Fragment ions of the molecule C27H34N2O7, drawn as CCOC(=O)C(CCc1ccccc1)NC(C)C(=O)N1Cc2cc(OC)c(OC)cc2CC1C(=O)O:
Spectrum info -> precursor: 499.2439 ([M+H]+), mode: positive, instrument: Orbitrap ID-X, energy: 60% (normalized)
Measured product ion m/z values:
w (below 5%): [234.149]
m (5-30%): [44.049 45.033 56.049 73.064 102.055 130.086 134.096 160.112 192.102]
s (above 30% of base peak): [91.054 117.070]
